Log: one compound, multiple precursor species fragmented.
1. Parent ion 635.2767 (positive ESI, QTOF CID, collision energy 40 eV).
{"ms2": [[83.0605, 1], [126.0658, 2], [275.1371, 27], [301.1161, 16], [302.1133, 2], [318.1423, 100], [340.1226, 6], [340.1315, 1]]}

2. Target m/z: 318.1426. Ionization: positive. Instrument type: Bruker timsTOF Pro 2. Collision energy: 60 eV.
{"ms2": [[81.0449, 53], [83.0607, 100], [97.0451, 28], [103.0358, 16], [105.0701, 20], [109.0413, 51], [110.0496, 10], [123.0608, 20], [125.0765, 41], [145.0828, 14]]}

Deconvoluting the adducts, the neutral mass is 317.1347 from 635.2767 as [2M+H]+; 317.1353 from 318.1426 as [M+H]+.
Question: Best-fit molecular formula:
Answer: C14H18F3N3O2
Question: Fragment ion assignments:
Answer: from the [M+H]+ precursor, 125.0765 C8H10F+, 105.0701 C8H9+, 97.0451 C6H6F+, 83.0607 C4H7N2+, 81.0449 C4H5N2+
Question: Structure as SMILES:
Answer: NC(=O)c1cc(NC(=O)CC2CCC(C(F)(F)F)CC2)c[nH]1
